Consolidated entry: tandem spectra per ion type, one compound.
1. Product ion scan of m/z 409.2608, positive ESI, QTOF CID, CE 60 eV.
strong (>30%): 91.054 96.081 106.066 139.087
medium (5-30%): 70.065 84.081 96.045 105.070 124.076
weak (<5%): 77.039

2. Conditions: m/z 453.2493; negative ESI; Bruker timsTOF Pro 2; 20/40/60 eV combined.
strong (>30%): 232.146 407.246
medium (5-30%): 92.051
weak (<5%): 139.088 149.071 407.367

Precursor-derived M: 408.2535 from 409.2608 as [M+H]+, 408.2511 from 453.2493 as [M+HCOO]-.
FORMULA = C24H32N4O2
FRAGMENTS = from the [M+H]+ precursor, 139.087 C7H11N2O+; 106.066 C7H8N+; 96.081 C6H10N+; 91.054 C7H7+; 70.065 C4H8N+
SMILES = CC(C)C(NC(=O)NC1CCN(CC(=O)Nc2ccccc2)CC1)c1ccccc1
